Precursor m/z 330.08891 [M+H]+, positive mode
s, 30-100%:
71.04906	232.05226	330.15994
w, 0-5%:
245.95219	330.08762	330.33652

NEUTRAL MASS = 329.0819
FORMULA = C18H16ClNO3
PRECURSOR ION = C18H17ClNO3+
FRAGMENTS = 232.05226 C13H11ClNO+; 71.04906 C4H7O+
INSTRUMENT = Orbitrap ID-X
COLLISION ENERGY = 20% (normalized)
